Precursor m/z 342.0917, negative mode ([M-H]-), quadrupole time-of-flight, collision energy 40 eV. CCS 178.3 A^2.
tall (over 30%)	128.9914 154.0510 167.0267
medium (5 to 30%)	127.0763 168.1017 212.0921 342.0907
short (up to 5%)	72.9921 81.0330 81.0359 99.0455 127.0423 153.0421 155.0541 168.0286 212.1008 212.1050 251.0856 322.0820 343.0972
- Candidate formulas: C16H19ClFNO4 (+0.9 ppm), C12H18ClN7OS (+2.2 ppm), C9H22ClN7OS2 (-7.6 ppm); 75 CHNOPSFCl formulas within 10 ppm
- Molecular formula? C16H19ClFNO4
- Please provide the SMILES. CC1CC(C(=O)NC(C)(C)c2cccc(Cl)c2F)OC1C(=O)O
